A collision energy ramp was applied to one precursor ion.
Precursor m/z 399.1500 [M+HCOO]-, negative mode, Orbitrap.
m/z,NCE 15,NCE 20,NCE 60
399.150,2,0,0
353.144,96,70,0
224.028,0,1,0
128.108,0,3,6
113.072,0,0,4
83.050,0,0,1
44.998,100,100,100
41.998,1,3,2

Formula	C18H24ClFN2O2
Smiles	c1cc(F)c(Cl)cc1C1CC(NC(=O)N(C)CC2(O)CCCC2)C1
